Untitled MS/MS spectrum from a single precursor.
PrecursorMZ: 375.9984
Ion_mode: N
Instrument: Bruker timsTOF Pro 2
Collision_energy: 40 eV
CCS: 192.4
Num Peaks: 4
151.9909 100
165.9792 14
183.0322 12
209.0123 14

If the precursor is [M-H]-, then M = 375.9984 + 1.0073 = 377.0057 Da.
Elemental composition C16H12ClN3O2S2 (-0.7 ppm, RDBE 12), picked from 171 formulas within 10 ppm.
The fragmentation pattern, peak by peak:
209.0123 C9H6ClN2O2-, loss of C7H5NS2
183.0322 C8H8ClN2O-, loss of C8H3NOS2
165.9792 C7H4NS2-, loss of C9H7ClN2O2
151.9909 C7H3ClNO-, loss of C9H8N2OS2
On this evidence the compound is N-[2-chloro-5-(methylcarbamoyl)phenyl]-2-(thiophen-2-yl)-1,3-thiazole-4-carboxamide (C16H12ClN3O2S2), SMILES CNC(=O)c1ccc(Cl)c(NC(=O)c2csc(-c3cccs3)n2)c1.
